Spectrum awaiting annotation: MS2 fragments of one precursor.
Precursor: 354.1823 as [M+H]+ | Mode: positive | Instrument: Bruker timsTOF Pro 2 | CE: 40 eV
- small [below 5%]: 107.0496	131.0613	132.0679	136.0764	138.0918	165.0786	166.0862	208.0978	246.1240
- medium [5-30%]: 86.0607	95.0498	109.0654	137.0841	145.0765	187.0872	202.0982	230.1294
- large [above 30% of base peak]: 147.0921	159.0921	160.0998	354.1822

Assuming [M+H]+, subtracting the adduct gives 354.1823 - 1.0073 = 353.1750 Da for the neutral.
There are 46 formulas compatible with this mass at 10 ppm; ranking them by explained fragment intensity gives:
C17H24FN3O4 -0.2 ppm, 99%
C13H23N9OS +1.1 ppm, 99%
C20H23N3O3 +3.1 ppm, 99%
Tie-break: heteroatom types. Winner C20H23N3O3 (+3.1 ppm, RDBE 11); runner-up C17H24FN3O4 needs more element kinds.
Fragment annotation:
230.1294 C13H16N3O+, loss of C7H8O2
187.0872 C11H11N2O+, loss of C9H13NO2
160.0998 C10H12N2+, loss of C10H12NO3
159.0921 C10H11N2+, loss of C10H13NO3
147.0921 C9H11N2+, loss of C11H13NO3
95.0498 C6H7O+, loss of C14H17N3O2
86.0607 C4H8NO+, loss of C16H16N2O2
These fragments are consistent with 2-(2-ethyl-1H-1,3-benzodiazol-1-yl)-1-[3-(5-methylfuran-2-yl)morpholin-4-yl]ethan-1-one, C20H23N3O3 (CCc1nc2ccccc2n1CC(=O)N1CCOCC1c1ccc(C)o1).
